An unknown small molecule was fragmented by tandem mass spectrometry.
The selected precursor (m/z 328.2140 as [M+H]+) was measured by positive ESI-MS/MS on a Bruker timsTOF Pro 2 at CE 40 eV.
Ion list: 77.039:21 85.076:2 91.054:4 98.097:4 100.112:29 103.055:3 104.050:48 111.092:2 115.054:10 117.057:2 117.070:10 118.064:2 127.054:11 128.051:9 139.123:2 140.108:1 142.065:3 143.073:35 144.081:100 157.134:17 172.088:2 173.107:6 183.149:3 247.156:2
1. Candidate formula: C18H25N5O
2. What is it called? 1-(azepan-1-yl)-2-{[1-(1-phenyl-1H-1,2,3-triazol-4-yl)ethyl]amino}ethan-1-one
3. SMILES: CC(NCC(=O)N1CCCCCC1)c1cn(-c2ccccc2)nn1
